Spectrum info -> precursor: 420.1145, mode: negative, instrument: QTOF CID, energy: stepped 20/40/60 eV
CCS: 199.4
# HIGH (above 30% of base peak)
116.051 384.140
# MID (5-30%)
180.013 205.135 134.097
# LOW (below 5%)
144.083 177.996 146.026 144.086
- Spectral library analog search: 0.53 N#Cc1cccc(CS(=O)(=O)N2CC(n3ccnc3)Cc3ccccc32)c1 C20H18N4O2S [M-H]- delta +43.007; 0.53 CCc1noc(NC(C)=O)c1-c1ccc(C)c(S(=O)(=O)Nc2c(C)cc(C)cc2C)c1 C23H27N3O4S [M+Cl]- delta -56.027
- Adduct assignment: [M+Cl]-
- What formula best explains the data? C20H23N3O3S
- Can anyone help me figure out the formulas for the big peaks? 384.140 C20H22N3O3S-; 205.135 C12H17N2O-; 180.013 C8H6NO2S-; 134.097 C9H12N-; 116.051 C8H6N-
- Annotation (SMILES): O=S(=O)(Cc1ccc(C#N)cc1)N(C)CC(=O)Nc1c(C)cc(C)cc1C
- Any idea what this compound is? 2-[N-methyl(4-cyanophenyl)methanesulfonamido]-N-(2,4,6-trimethylphenyl)acetamide
